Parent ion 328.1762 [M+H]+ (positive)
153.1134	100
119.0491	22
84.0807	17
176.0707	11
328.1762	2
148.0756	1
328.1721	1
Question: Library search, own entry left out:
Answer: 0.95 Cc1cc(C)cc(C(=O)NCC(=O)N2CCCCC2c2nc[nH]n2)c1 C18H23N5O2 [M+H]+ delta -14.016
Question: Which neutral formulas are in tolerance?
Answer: C17H29NOS2 (-0.4 ppm), C17H21N5O2 (-1.8 ppm), C11H26ClN5O4 (+4.9 ppm); 15 CHNOPSFCl formulas within 5 ppm
Question: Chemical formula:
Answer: C17H21N5O2
Question: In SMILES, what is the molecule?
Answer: Cc1ccccc1C(=O)NCC(=O)N1CCCC(n2cncn2)C1
Question: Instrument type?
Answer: Orbitrap ID-X
Question: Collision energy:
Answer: NCE 20%
